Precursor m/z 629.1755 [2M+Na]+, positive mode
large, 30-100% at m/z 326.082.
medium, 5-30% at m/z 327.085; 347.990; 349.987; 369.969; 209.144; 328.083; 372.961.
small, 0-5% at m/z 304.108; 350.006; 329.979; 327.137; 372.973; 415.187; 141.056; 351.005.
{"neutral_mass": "303.0941", "formula": "C13H18FNO4S", "groups": "methoxy, aniline nitrogen, sulfonamide, benzene ring, aryl fluoride", "smiles": "COc1cc(F)ccc1NS(=O)(=O)CC1(OC)CCC1", "name": "N-(4-fluoro-2-methoxyphenyl)-1-(1-methoxycyclobutyl)methanesulfonamide", "instrument": "Bruker timsTOF Pro 2", "collision_energy": "20/40/60 eV combined", "ccs": "242.3"}
